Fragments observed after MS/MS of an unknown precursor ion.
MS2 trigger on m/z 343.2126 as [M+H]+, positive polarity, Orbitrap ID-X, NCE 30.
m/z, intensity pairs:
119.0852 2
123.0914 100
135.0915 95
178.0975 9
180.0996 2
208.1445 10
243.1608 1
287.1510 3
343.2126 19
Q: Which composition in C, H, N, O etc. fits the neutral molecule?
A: C19H26N4O2
Q: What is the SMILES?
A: CCCCOc1ccc(NC(=O)NCc2cnn3c2CCCC3)cc1
